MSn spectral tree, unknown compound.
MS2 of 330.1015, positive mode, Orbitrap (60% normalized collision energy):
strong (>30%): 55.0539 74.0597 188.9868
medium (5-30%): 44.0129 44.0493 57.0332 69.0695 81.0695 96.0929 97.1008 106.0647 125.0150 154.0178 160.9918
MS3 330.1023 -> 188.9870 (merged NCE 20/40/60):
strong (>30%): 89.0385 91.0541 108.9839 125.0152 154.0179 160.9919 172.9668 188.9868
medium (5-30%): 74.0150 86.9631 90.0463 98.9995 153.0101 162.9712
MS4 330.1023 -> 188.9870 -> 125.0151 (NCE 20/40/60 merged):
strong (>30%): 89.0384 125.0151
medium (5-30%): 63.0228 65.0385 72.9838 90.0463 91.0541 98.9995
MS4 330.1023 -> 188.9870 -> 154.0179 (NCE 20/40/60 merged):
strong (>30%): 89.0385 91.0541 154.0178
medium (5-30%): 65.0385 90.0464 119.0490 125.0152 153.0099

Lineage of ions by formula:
C16H22Cl2NO2+ -(C8H15NO)-> C8H7Cl2O+ -(CHClO)-> C7H6Cl+
C16H22Cl2NO2+ -(C8H15NO)-> C8H7Cl2O+ -(Cl)-> C8H7ClO+
{"adduct": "[M+H]+", "formula": "C16H21Cl2NO2", "smiles": "CC(Oc1ccc(Cl)cc1Cl)C(=O)NC1CCCCC1C"}
